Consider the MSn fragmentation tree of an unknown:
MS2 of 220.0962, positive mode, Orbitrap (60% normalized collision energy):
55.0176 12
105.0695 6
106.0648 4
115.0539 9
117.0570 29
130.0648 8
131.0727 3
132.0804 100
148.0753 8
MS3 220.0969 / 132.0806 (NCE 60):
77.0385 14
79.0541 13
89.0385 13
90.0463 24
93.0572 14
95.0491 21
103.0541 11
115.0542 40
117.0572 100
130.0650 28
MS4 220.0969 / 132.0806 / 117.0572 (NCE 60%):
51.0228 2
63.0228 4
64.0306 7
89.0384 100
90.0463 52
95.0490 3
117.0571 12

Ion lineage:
C12H14NO3+, minus C3H4O3 gives C9H10N+, minus CH3 gives C8H7N+
1. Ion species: [M+H]+
2. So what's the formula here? C12H13NO3
3. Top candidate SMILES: O=C(O)CCN1C(=O)CCc2ccccc21
4. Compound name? 3-(2-oxo-1,2,3,4-tetrahydroquinolin-1-yl)propanoic acid
